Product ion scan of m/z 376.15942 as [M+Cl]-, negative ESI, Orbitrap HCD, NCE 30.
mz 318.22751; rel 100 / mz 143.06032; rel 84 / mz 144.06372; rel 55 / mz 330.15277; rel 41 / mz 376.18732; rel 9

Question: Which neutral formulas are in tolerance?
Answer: C20H24FN3O (-0.9 ppm), C16H33Cl2NO2 (+3.5 ppm), C17H25F2N3O2 (-4.3 ppm); 15 CHNOPSFCl formulas within 5 ppm
Question: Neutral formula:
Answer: C20H24FN3O
Question: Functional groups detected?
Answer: lactam; tertiary amine; aniline nitrogen; benzene ring; aryl fluoride
Question: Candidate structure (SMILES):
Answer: CCN(CC)CCN1C(=O)c2ccccc2NC1c1cccc(F)c1
